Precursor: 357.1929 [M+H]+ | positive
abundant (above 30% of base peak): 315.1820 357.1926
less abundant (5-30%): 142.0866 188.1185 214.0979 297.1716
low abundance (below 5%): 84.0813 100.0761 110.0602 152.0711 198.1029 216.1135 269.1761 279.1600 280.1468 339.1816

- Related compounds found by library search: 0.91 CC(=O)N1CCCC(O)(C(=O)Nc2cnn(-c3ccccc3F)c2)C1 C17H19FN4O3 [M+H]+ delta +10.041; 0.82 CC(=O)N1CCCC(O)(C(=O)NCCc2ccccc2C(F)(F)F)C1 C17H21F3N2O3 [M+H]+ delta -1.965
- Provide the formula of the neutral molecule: C19H24N4O3
- Deduce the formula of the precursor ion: C19H25N4O3+
- Which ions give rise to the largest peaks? 315.1820 C17H23N4O2+, 297.1716 C17H21N4O+, 216.1135 C12H14N3O+, 214.0979 C12H12N3O+, 188.1185 C11H14N3+, 142.0866 C7H12NO2+, 100.0761 C5H10NO+
- Predicted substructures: amide; alcohol; benzene ring; piperidine; pyrazole
- Elucidated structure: c1nn(-c2ccc(C)cc2C)cc1NC(=O)C1(O)CCCN(C(C)=O)C1
- Instrument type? Bruker timsTOF Pro 2
- Which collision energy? 20 eV
- CCS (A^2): 192.2
